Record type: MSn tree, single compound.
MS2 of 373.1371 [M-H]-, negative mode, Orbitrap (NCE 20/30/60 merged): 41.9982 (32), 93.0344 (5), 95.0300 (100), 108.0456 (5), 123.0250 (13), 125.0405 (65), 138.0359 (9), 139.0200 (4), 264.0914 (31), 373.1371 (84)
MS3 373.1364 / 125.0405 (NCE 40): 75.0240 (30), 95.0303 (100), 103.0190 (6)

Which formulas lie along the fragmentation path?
C20H19F2N2O3-, minus C13H13FN2O2 gives C7H6FO-
Question: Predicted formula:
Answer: C20H20F2N2O3
Question: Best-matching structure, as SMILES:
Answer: O=C(NOCc1ccc(F)cc1)C1CCCN(C(=O)c2ccc(F)cc2)C1
